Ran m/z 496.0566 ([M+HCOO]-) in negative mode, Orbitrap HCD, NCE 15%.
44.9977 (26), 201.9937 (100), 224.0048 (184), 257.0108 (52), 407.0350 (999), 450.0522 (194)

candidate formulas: C26H11F2N3OS (-1.5 ppm), C11H19ClFN5O9S (+1.8 ppm), C18H13ClF3N7S (-2.2 ppm), C12H12ClF6N7O3 (-2.3 ppm); 176 CHNOPSFCl formulas within 5 ppm
formula: C18H13ClF3N7S
smiles: Cn1c(SCc2nnnn2-c2ccc(C(F)(F)F)cc2)nnc1-c1ccccc1Cl
